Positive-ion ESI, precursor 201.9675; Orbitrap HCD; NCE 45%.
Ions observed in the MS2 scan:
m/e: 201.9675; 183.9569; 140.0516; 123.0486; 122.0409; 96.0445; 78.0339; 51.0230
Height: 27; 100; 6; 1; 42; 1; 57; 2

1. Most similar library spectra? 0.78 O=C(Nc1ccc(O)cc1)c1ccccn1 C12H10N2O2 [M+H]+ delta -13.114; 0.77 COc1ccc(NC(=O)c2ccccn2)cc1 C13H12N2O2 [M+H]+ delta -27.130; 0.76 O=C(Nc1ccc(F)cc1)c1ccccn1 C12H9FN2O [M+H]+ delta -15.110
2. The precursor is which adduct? [M+H]+
3. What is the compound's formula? C5H5BBrNO2
4. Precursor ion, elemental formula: C5H6BBrNO2+
5. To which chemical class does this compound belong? Pyridines and derivatives / Halopyridines
6. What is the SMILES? OB(O)c1ccc(Br)nc1
